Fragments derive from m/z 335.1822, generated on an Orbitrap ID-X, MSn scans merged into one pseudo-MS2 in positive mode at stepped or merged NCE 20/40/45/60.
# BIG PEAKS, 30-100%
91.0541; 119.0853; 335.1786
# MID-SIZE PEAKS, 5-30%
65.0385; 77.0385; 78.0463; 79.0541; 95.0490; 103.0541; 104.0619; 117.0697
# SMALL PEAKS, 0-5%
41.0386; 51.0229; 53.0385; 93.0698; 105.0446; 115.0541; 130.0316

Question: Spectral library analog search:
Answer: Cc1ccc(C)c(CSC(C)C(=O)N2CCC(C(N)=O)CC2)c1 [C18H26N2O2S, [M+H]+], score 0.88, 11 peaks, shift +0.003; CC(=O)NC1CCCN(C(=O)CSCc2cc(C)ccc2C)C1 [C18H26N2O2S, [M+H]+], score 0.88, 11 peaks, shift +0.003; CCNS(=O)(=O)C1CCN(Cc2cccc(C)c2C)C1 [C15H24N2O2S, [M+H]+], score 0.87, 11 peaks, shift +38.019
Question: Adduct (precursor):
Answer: [M+H]+
Question: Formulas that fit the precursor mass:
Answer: C12H26ClF3N4O (+0.6 ppm), C15H22N6O3 (-1.2 ppm), C10H23ClN10O (+1.3 ppm), C20H24F2O2 (+1.5 ppm); 17 CHNOPSFCl formulas within 5 ppm
Question: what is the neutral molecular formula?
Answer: C15H22N6O3
Question: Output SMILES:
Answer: CN(C)c1nccnc1OC1CCCN(C(=O)N2CCNC2=O)C1
